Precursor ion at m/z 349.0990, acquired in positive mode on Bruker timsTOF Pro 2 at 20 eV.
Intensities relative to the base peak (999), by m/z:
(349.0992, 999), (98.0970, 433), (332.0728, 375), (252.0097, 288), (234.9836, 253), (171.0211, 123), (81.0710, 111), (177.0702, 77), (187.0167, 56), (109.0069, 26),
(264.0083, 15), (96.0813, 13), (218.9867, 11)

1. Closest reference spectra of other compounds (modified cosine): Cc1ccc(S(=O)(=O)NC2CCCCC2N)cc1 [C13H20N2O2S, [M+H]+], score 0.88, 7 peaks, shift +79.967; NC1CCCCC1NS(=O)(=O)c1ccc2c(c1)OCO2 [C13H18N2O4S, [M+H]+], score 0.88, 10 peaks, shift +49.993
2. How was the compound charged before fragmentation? [M+H]+
3. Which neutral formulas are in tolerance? C14H21ClN2O4S (+1.9 ppm), C12H12N8O5 (-3.9 ppm), C9H15F3N4O7 (+7.0 ppm), C13H24ClF2O2PS (+7.5 ppm), C18H13ClN6 (+7.8 ppm); 114 CHNOPSFCl formulas within 10 ppm
4. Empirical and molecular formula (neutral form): C14H21ClN2O4S
5. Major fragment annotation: 332.0728 C14H19ClNO4S+, 252.0097 C8H11ClNO4S+, 98.0970 C6H12N+
6. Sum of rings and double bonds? 5
7. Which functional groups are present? methoxy, primary amine, sulfonamide, benzene ring, aryl chloride
8. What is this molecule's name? N-[(1R,2R)-2-aminocyclohexyl]-2-chloro-4,5-dimethoxybenzene-1-sulfonamide
9. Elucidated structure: COc1cc(Cl)c(S(=O)(=O)NC2CCCCC2N)cc1OC
